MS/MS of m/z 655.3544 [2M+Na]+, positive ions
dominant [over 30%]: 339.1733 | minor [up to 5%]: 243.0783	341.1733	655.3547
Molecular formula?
C15H28N2O3S
Ion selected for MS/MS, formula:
C30H56N4NaO6S2+
Ring/double-bond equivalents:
3
MS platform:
Bruker timsTOF Pro 2
CE:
stepped 20/40/60 eV
Collision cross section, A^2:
262.6
